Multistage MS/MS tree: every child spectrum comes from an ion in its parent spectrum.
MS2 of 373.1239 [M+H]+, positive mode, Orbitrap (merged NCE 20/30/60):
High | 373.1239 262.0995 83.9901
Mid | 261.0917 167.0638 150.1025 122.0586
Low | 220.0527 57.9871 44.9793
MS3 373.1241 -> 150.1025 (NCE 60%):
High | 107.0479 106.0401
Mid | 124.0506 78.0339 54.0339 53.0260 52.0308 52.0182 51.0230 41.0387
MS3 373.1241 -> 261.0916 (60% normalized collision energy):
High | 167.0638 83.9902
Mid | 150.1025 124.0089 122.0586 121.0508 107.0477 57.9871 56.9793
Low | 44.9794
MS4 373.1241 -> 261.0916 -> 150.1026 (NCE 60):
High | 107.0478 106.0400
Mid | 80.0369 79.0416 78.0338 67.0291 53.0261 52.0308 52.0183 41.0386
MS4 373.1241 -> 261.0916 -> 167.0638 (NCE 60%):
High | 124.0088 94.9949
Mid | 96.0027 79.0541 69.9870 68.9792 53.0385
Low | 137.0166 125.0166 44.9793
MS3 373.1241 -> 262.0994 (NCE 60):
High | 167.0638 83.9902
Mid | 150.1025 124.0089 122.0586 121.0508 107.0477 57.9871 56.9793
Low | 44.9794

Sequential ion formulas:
C17H18FN6OS+ -(C6H5FO)-> C11H13N6S+
C17H18FN6OS+ -(C6H4FO)-> C11H14N6S+
Question: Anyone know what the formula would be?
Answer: C17H17FN6OS
Question: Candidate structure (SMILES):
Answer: C(c1cc(-c2nn3c(COc4ccc(F)cc4)nnc3s2)n[nH]1)C(C)C
Question: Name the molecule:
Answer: 4-fluorophenyl [6-(3-isobutyl-1H-pyrazol-5-yl)[1,2,4]triazolo[3,4-b][1,3,4]thiadiazol-3-yl]methyl ether
